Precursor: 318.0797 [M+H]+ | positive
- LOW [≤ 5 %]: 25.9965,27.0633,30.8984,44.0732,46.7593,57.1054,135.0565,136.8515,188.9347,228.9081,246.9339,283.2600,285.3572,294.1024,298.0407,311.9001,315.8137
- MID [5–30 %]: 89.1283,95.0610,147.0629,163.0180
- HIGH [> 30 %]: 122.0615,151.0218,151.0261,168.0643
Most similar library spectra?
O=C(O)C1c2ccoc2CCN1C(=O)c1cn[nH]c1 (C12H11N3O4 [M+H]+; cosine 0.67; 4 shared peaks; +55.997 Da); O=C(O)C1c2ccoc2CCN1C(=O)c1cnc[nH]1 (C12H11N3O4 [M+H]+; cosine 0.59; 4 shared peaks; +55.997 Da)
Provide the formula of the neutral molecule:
C16H15NO4S
How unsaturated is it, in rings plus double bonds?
10
Identify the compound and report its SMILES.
O=C(O)COc1cccc(NC(=O)C2CC2c2ccsc2)c1
MS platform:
Bruker timsTOF Pro 2
CE:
20 eV
CCS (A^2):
241.0
